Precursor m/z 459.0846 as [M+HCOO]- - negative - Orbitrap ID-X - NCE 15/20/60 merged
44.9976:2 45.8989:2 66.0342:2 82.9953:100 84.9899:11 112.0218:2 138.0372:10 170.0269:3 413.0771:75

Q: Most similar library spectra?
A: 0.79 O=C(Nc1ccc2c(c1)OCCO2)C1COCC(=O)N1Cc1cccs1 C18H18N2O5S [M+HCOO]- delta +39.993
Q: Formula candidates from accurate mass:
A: C12H16F6N2O7 (+0.5 ppm), C18H17F3N2O4S (+0.7 ppm), C29H12F2O (+1.9 ppm), C22H23O2PS2 (-3.2 ppm), C17H15FN8S2 (+4.6 ppm); 137 CHNOPSFCl formulas within 5 ppm
Q: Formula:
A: C18H17F3N2O4S
Q: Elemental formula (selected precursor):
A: C19H18F3N2O6S-
Q: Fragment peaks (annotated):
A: 413.0771 C18H16F3N2O4S-
Q: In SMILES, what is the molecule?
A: O=C(NCc1ccc(OC(F)(F)F)cc1)C1COCC(=O)N1Cc1cccs1
